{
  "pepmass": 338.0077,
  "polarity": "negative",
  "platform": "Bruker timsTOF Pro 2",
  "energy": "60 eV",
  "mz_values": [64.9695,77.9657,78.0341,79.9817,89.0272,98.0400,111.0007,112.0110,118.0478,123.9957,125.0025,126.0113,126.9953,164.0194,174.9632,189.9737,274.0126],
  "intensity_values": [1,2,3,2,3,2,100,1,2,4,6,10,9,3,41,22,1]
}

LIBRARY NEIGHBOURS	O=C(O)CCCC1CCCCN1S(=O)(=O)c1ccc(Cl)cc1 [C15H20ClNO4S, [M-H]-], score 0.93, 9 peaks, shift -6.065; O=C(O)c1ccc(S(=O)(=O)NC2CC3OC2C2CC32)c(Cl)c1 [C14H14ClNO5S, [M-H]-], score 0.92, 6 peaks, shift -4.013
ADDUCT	[M-H]-
FORMULA	C12H12ClF2NO4S
PRECURSOR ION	C12H11ClF2NO4S-
SMILES	O=C(O)c1ccc(S(=O)(=O)NC2CCCC2(F)F)c(Cl)c1
